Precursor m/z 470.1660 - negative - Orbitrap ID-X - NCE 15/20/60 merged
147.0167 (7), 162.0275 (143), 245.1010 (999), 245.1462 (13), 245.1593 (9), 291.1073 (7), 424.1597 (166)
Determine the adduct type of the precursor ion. [M+HCOO]-. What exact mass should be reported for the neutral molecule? 425.1675. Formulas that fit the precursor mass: C13H30ClF2N5O4S (+0.7 ppm), C19H22F3N5O3 (+0.8 ppm), C12H28ClF3N7O2P (-1.1 ppm), C21H28FNO5S (+1.4 ppm), C13H24FN7O8 (+1.8 ppm); 76 CHNOPSFCl formulas within 5 ppm. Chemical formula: C19H22F3N5O3. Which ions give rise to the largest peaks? 424.1597 C19H21F3N5O3-. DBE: 10. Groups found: methoxy; urea; benzene ring; piperidine; pyrimidine; trifluoromethyl. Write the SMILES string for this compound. N(c1cc(C(F)(F)F)ncn1)C1CCN(C(=O)Nc2ccc(OC)c(OC)c2)CC1.
